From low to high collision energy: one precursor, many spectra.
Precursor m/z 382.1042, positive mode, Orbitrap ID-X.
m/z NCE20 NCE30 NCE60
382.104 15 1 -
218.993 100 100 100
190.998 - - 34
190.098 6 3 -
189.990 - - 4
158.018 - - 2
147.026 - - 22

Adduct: [M+H]+
Fragments: 218.993 C11H7OS2+; 190.998 C10H7S2+
Formula: C20H19N3OS2
Smiles: C1CN(C(=O)c2cc3c(s2)-c2ccsc2CC3)CCN1c1ccccn1
Name: 4,5-dihydrothieno[2,3-e][1]benzothiophen-2-yl[4-(2-pyridyl)piperazino]methanone
